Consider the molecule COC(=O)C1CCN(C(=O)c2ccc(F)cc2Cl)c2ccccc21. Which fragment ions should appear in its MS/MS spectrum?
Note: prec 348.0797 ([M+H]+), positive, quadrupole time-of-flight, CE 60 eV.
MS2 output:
Major [>30%] at m/z 128.9907, 156.9880.
Moderate [5-30%] at m/z 108.9845.
Minor [<5%] at m/z 74.0158, 93.0139.
